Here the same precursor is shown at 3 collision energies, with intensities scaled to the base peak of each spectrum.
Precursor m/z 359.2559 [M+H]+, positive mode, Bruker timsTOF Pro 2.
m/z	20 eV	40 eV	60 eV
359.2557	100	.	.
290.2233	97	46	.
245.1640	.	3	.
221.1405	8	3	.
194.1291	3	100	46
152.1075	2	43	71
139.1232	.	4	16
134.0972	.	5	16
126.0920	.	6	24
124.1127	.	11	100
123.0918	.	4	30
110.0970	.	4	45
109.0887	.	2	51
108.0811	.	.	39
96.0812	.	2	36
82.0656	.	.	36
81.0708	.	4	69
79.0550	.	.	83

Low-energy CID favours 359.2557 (C19H31N6O+), whereas high-energy CID favours 124.1127 (C8H14N+).
Q: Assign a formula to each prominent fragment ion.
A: 290.2233 C17H28N3O+; 194.1291 C10H16N3O+; 139.1232 C8H15N2+; 124.1127 C8H14N+; 123.0918 C7H11N2+; 110.0970 C7H12N+; 109.0887 C7H11N+; 108.0811 C7H10N+
Q: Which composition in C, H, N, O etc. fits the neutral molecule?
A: C19H30N6O
Q: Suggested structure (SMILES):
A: C1CCCCC(c2noc(CC3CCCN(CCn4cncn4)C3)n2)C1
